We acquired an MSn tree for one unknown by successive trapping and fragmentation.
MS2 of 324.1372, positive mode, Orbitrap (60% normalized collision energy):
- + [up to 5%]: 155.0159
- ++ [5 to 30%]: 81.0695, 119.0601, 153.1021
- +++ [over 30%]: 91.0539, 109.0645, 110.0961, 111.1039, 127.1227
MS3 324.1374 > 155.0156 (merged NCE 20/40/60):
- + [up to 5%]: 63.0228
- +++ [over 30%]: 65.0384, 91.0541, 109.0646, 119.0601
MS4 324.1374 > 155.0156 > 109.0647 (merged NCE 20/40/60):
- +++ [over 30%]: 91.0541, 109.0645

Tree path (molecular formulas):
C15H22N3O3S+ -(C8H15N3O)-> C7H7O2S+
What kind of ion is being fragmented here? [M+H]+. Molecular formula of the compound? C15H21N3O3S. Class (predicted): Benzenoids > Benzene and substituted derivatives > Benzenesulfonamides. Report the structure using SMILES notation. Cc1ccc(S(=O)(=O)NC(=O)NN2CC3CCCC3C2)cc1. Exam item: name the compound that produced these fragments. gliclazide.
